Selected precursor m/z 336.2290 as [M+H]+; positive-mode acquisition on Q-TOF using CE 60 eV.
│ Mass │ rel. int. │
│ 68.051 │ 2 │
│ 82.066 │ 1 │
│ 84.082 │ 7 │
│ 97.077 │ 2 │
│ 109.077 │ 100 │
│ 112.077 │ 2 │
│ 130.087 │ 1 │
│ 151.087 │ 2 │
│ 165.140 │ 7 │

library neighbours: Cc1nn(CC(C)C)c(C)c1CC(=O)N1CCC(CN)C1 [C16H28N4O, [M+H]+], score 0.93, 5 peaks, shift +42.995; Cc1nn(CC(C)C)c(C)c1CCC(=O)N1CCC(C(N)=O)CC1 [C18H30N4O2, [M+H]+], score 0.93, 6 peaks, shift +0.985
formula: C18H29N3O3
precursor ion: C18H30N3O3+
fragments: 165.140 C10H17N2+, 109.077 C6H9N2+, 84.082 C5H10N+
rdbe: 6
smiles: Cc1nn(CC(C)C)c(C)c1CCC(=O)N1CCC(C)(C(=O)O)C1
